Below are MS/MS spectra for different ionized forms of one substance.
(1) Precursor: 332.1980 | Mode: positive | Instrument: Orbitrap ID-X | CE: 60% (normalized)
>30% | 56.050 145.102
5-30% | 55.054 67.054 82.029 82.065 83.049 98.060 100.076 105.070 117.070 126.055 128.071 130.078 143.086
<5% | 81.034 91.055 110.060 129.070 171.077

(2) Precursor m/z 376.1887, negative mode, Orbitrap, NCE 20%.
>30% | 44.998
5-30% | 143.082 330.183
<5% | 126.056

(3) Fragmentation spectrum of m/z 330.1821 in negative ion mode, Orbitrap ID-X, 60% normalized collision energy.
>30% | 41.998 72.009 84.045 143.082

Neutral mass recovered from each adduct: 331.1907 from 332.1980 as [M+H]+; 331.1905 from 376.1887 as [M+HCOO]-; 331.1894 from 330.1821 as [M-H]-.
{"formula": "C18H25N3O3", "fragments": "from the [M+HCOO]- precursor, 330.183 C18H24N3O3-, 143.082 C6H11N2O2-", "smiles": "C(NC(=O)NC1c2cc(C)ccc2CC1C)C1CCC(C(N)=O)O1"}
